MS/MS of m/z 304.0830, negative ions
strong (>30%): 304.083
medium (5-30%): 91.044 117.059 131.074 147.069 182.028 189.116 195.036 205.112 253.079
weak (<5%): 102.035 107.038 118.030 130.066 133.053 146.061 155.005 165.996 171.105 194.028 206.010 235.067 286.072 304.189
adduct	[M-H]-
formula	C13H17F2NO3S
smiles	c1cc(NC2CCC(O)CC2)ccc1S(=O)(=O)C(F)F
instrument	Bruker timsTOF Pro 2
collision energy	stepped 20/40/60 eV
ccs	168.6
